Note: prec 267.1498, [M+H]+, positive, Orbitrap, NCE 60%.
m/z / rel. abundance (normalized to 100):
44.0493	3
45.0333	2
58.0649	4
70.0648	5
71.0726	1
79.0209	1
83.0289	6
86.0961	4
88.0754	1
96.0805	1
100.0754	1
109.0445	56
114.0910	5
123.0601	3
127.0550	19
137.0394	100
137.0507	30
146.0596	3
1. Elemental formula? C14H19FN2O2
2. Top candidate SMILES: Cc1cc(C(=O)NCC2CN(C)CCO2)ccc1F
